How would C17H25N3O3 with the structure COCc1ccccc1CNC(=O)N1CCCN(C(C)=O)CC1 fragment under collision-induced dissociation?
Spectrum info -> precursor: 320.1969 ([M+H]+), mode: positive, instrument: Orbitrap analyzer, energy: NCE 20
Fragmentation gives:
BIG PEAKS, over 30%:
127.0865, 143.1179, 146.0600, 288.1709
MID-SIZE PEAKS, 5 to 30%:
105.0698, 187.1078, 246.1602, 320.1970
